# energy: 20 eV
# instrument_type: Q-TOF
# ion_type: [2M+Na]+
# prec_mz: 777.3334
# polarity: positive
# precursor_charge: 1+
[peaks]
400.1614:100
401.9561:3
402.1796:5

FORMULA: C22H23N3O3
